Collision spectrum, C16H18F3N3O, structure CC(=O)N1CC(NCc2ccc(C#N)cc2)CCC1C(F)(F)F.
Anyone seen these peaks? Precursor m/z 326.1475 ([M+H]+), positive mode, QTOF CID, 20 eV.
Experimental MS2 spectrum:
intense [>30%]: 152.069 [C6H9F3N+]; 194.079 [C8H11F3NO+]
moderate [5-30%]: 326.148 [C16H19F3N3O+]; 284.137 [C14H17F3N3+]
faint [<5%]: 116.050 [C8H6N+]
CCS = 179.6
